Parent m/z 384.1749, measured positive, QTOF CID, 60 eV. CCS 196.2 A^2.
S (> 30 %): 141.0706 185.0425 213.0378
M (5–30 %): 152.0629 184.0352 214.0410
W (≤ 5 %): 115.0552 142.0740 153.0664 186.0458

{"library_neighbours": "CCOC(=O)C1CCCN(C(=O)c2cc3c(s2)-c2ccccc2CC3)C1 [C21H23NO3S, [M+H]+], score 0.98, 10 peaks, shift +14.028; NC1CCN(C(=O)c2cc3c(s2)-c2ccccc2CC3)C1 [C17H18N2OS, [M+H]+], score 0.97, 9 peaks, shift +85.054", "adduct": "[M+H]+", "formula": "C21H25N3O2S", "groups": "amide, primary amine, benzene ring, piperidine, thiophene", "smiles": "NCCNC(=O)C1CCCN(C(=O)c2cc3c(s2)-c2ccccc2CC3)C1"}
